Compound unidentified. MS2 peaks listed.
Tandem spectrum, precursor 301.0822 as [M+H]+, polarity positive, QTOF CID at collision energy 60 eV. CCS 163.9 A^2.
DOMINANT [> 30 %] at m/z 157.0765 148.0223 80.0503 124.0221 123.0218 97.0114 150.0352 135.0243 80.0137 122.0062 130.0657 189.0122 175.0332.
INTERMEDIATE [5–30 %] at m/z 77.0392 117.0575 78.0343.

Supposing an [M+H]+ ion, M works out to 301.0822 - 1.0073 = 300.0749 Da.
Formula: C13H14F2N2O2S, +1.7 ppm, RDBE 7 (one of 53 candidates at 10 ppm).
Fragments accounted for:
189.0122 C9H5N2OS+, loss of C4H10F2O
77.0392 C3H6FO+, loss of C10H9FN2OS
Fragments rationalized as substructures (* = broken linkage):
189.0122 *n1nc(-c2ccc(C)s2)ccc1=O
Verdict: Cc1ccc(-c2ccc(=O)n(CCOCC(F)F)n2)s1 (formula C13H14F2N2O2S).
